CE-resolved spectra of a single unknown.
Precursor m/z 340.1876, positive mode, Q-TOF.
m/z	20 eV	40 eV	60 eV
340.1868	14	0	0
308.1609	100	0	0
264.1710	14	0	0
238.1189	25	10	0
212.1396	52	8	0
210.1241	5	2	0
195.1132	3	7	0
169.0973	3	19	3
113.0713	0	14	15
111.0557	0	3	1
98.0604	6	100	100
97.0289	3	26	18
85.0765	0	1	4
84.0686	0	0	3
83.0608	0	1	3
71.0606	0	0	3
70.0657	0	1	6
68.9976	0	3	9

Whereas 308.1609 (C15H22N3O4+) is the most intense fragment under gentle conditions, 98.0604 (C5H8NO+) prevails under harsh ones.
What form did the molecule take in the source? [M+H]+. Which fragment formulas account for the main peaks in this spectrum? 308.1609 C15H22N3O4+; 264.1710 C14H22N3O2+; 238.1189 C11H16N3O3+; 212.1396 C10H18N3O2+; 169.0973 C8H13N2O2+; 113.0713 C5H9N2O+; 98.0604 C5H8NO+; 97.0289 C5H5O2+. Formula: C16H25N3O5. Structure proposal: CCC(C(=O)OC)C(=O)N1CCN(C(=O)C(=O)N2CCCC2)CC1.
